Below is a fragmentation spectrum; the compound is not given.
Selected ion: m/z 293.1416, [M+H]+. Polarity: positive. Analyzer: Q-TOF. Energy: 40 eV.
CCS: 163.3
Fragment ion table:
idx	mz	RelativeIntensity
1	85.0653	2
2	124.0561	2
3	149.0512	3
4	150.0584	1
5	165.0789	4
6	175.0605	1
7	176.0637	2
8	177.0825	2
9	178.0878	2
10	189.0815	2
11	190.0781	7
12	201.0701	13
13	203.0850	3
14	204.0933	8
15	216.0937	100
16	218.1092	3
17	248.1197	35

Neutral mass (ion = [M+H]+): 293.1416 - 1.0073 = 292.1343 Da.
Tolerance 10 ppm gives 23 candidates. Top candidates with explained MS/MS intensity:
C15H21N2O2P +0.9 ppm, 98%
C14H17FN4O2 +2.6 ppm, 100%
C17H16N4O +6.5 ppm, 93%
C9H20N6O3S +8.8 ppm, 100%
Fragment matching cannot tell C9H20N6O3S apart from C14H17FN4O2; the correct formula is C14H17FN4O2 (+2.6 ppm, RDBE 8).
Breaking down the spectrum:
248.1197 C13H15FN3O+, loss of formamide (or NH3 + CO) (CH3NO)
216.0937 C12H11FN3+, loss of C2H7NO2
204.0933 C11H11FN3+, loss of C3H7NO2
190.0781 C10H9FN3+, loss of C4H9NO2
Which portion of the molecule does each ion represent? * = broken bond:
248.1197 *C1CC(OC)CN1c1nc2c(F)cccc2n1C
216.0937 *C1CC(*)N(c2nc3c(F)cccc3n2C)C1
Compound: COC1CC(C(N)=O)N(c2nc3c(F)cccc3n2C)C1; Formula: C14H17FN4O2
